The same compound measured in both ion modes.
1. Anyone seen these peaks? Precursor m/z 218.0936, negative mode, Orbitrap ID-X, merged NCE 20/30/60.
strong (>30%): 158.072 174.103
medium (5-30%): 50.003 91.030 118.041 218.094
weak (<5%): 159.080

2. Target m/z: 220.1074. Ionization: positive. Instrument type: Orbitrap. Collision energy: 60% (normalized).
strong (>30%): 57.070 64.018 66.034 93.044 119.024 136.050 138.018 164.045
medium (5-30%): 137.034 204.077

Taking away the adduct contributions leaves 219.1009 from 218.0936 as [M-H]-; 219.1001 from 220.1074 as [M+H]+.
Based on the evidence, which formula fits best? C11H13N3O2. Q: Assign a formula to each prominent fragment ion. from the [M+H]+ precursor, 204.077 C10H10N3O2+; 164.045 C7H6N3O2+; 136.050 C6H6N3O+; 57.070 C4H9+. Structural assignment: CC(C)(C)c1nnc2ccc(C(=O)O)cn12.
